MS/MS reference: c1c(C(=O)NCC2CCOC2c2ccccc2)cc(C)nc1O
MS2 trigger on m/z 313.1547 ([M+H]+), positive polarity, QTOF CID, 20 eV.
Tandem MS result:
(122.060 | 39) [C7H8NO+] (136.040 | 625) [C7H6NO2+] (143.086 | 121) [C11H11+] (153.067 | 275) [C7H9N2O2+] (159.081 | 23) [C11H11O+] (161.096 | 62) [C11H13O+] (165.067 | 999) [C8H9N2O2+] (313.155 | 454) [C18H21N2O3+]
CCS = 172.6
